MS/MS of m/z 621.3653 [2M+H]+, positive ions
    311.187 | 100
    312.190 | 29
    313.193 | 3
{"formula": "C18H22N4O", "precursor_ion": "C36H45N8O2+", "instrument": "Bruker timsTOF Pro 2", "collision_energy": "20 eV", "ccs": "242.2"}
